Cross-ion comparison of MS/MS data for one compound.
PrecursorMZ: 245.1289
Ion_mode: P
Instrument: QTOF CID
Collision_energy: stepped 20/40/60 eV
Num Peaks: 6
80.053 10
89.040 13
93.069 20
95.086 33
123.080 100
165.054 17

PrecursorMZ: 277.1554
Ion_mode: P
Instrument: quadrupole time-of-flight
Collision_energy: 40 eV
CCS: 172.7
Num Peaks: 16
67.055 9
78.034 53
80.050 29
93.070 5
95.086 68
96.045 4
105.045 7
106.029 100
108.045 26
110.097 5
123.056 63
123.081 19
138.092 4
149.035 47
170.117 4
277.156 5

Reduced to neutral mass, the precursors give 276.1478 from 245.1289 as [M+H-CH3OH]+, 276.1481 from 277.1554 as [M+H]+.
Neutral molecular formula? C15H20N2O3. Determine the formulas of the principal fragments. from the [M+H]+ precursor, 123.056 C6H7N2O+; 106.029 C6H4NO+; 95.086 C7H11+; 80.050 C5H6N+; 78.034 C5H4N+. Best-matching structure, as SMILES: COC(=O)C1CCCCCC1NC(=O)c1cccnc1.
